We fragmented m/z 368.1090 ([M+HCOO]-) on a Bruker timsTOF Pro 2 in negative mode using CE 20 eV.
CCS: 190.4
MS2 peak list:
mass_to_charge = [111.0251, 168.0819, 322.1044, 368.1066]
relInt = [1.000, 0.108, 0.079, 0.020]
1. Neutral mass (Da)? 323.1104
2. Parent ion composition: C16H19FN3O4S-
3. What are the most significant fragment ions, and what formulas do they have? 322.1044 C15H17FN3O2S-, 111.0251 C6H4FO-
4. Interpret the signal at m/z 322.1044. C15H17FN3O2S-
5. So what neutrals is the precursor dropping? CH2O2 (formic acid from the adduct) to 322.1044
6. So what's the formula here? C15H18FN3O2S
7. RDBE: 8
8. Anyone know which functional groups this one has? urea, benzene ring, thiazole, aryl fluoride
9. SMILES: Cc1ncc(CNC(=O)NCC(C)Oc2ccccc2F)s1
